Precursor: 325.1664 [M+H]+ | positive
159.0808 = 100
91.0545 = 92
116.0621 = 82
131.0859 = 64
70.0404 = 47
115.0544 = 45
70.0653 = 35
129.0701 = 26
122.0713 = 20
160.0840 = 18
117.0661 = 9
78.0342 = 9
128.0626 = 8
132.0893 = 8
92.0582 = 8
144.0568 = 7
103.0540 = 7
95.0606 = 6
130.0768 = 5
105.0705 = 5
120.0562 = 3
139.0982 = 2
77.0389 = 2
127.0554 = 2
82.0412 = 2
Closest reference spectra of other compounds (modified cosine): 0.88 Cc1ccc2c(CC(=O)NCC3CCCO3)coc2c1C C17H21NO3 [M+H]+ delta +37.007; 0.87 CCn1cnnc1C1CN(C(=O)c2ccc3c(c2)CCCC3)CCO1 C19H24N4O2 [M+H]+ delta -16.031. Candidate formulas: C18H20N4O2 (+1.5 ppm), C18H28OS2 (+3.0 ppm), C16H19F3N4 (+9.1 ppm); 35 CHNOPSFCl formulas within 10 ppm. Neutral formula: C18H20N4O2. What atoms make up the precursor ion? C18H21N4O2+. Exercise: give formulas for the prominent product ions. 159.0808 C11H11O+; 131.0859 C10H11+; 116.0621 C9H8+. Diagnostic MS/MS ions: 70.0653 = pyrrolinium (proline/pyrrolidine immonium). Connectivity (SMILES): Cc1ccc2c(CC(=O)N3CCCC3c3nc[nH]n3)coc2c1C. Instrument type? Bruker timsTOF Pro 2. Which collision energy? 60 eV. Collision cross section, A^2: 178.2.
